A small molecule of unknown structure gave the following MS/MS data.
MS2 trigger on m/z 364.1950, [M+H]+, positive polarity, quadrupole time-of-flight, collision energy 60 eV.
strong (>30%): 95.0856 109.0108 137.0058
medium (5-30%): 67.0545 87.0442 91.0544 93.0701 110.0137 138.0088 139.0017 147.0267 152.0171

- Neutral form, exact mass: 363.1868
- Precursor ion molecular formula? C20H30NO3S+
- Key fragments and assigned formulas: 152.0171 C7H6NOS+; 147.0267 C9H7S+; 137.0058 C7H5OS+; 109.0108 C6H5S+; 95.0856 C7H11+; 93.0701 C7H9+; 91.0544 C7H7+; 67.0545 C5H7+
- What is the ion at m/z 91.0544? C7H7+
- Proposed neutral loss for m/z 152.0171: C13H24O2
- Assigned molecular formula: C20H29NO3S
- Rings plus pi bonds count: 7
- What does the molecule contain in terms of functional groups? amide; methoxy; thioether; benzene ring
- Please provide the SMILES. COC1C(C)C(NC(=O)c2ccccc2SCC2CCCO2)C1(C)C
- Putative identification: N-(3-methoxy-2,2,4-trimethylcyclobutyl)-2-{[(oxolan-2-yl)methyl]sulfanyl}benzamide
